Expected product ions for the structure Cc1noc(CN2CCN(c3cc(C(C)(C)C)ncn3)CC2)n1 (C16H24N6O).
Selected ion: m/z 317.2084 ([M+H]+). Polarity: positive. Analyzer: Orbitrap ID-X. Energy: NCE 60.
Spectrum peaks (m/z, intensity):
strong (>30%): 204.1496 [C12H18N3+] 178.1337 [C10H16N3+]
medium (5-30%): 233.1763 [C13H21N4+] 219.1606 [C12H19N4+] 218.1524 [C12H18N4+] 189.1258 [C11H15N3+] 179.1415 [C10H17N3+] 164.1180 [C9H14N3+] 163.1102 [C9H13N3+] 162.1022 [C9H12N3+] 152.1180 [C8H14N3+] 151.1228 137.1068 [C8H13N2+] 84.0805 [C5H10N+] 82.0648 [C5H8N+] 56.0492 [C3H6N+]
weak (<5%): 217.1447 [C12H17N4+] 206.1652 [C12H20N3+] 148.0867 [C8H10N3+] 136.0991 [C8H12N2+]
